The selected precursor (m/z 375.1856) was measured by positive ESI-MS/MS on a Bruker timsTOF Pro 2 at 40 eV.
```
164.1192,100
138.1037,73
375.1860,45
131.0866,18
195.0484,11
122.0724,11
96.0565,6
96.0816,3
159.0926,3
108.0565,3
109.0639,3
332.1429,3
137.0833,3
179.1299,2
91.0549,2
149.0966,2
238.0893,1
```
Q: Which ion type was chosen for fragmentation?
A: [M+H]+
Q: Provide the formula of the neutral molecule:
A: C19H26N4O2S
Q: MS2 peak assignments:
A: 164.1192 C9H14N3+; 138.1037 C7H12N3+; 131.0866 C10H11+
Q: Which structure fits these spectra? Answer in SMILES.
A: CC(NS(=O)(=O)c1ccc2c(c1)CCCC2)c1nnc2n1CCCCC2
